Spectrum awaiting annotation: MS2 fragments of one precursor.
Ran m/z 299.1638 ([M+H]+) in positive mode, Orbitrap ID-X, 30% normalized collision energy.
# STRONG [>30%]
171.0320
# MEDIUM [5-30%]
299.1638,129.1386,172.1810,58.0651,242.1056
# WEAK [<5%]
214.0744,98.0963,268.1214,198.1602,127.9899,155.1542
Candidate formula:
C14H23ClN4O
What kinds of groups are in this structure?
amide, tertiary amine, piperazine, aryl chloride
Resolved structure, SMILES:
CN1CCN(CCNC(=O)c2cc(Cl)c[nH]2)CC1(C)C
